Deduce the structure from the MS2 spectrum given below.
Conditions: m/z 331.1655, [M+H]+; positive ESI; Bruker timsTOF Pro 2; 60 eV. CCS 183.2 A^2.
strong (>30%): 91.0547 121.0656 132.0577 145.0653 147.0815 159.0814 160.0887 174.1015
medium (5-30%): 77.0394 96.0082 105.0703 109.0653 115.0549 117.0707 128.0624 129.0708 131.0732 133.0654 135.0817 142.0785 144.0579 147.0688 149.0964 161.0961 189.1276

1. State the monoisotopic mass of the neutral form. 330.1580
2. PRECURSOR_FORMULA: C18H23N2O4+
3. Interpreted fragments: 160.0887 C11H12O+, 159.0814 C11H11O+, 147.0815 C10H11O+, 121.0656 C8H9O+, 91.0547 C7H7+
4. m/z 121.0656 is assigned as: C8H9O+
5. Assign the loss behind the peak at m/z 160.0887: C7H11N2O3
6. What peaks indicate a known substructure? 91.0547 = benzyl/tropylium
7. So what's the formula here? C18H22N2O4
8. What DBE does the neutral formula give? 9
9. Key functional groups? carboxylic acid, methoxy, tertiary amine, benzene ring, pyrrolidine
10. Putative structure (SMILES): C1(c2cccc(OC)c2)CCN(Cc2nc(C(=O)O)co2)C1(C)C
11. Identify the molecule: 2-{[3-(3-methoxyphenyl)-2,2-dimethylpyrrolidin-1-yl]methyl}-1,3-oxazole-4-carboxylic acid
